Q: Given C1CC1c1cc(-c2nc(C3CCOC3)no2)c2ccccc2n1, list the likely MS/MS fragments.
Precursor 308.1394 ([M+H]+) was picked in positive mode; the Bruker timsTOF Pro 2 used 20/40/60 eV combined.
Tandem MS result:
mz,intensity
308.141,100
169.090,79
238.098,52
168.081,32
154.066,12
167.074,9
213.103,5
195.093,5
CCS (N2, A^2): 178.7
